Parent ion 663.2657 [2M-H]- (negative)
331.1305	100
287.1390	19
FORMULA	C17H20N2O5
FRAGMENTS	331.1305 C17H19N2O5-, 287.1390 C16H19N2O3-
SMILES	CC(=O)NCC1CN(Cc2ccc3oc(C(=O)O)cc3c2)CCO1
INSTRUMENT	Bruker timsTOF Pro 2
COLLISION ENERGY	20 eV
CCS	258.9
